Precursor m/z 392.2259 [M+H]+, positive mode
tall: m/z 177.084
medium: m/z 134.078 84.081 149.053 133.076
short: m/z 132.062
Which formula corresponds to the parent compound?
C20H27F2N5O
Composition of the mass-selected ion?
C20H28F2N5O+
Peak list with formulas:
177.084 C7H11F2N2O+, 149.053 C5H7F2N2O+, 134.078 C6H10F2N+, 133.076 C8H9N2+, 84.081 C5H10N+
What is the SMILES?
Cc1nc2ccccc2n1C1CCN(C(=O)NC2CCN(CC(F)F)C2)CC1
Which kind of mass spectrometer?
Bruker timsTOF Pro 2
Collision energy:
40 eV
CCS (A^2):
194.9
